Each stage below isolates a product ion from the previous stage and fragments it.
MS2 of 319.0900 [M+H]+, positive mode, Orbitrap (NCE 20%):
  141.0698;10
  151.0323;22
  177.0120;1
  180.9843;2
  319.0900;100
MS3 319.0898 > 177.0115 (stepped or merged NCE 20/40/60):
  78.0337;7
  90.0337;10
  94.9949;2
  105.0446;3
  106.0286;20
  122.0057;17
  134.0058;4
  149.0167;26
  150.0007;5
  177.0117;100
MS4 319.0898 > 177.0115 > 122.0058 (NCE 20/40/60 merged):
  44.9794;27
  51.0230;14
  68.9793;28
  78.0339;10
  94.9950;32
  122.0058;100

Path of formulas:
C19H15N2OS+ -(C11H10)-> C8H5N2OS+ -(C2HNO)-> C6H4NS+
{"formula": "C19H14N2OS", "smiles": "O=C(Cc1cccc2ccccc12)Nc1ccc2scnc2c1"}
